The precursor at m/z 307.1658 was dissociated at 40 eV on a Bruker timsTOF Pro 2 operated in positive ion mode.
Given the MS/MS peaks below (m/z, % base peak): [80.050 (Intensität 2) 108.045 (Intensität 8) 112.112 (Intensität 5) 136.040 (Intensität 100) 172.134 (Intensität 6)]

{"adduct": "[M+H]+", "formula": "C16H22N2O4", "smiles": "Cc1ccc(C(=O)OCC(=O)N2CCCCCCC2)c(=O)[nH]1"}
